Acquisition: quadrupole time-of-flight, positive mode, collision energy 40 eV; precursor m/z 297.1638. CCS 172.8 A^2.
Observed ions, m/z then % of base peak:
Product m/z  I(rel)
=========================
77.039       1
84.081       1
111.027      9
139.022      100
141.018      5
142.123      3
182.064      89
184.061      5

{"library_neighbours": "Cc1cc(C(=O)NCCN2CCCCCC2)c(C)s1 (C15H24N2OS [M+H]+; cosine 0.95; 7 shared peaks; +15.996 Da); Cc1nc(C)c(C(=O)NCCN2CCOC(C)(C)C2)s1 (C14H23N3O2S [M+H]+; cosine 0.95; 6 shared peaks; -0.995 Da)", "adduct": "[M+H]+", "neutral_mass": "296.1558", "formula": "C15H24N2O2S", "smiles": "O(C)C1CCN(CCNC(=O)c2cc(C)sc2C)CC1"}
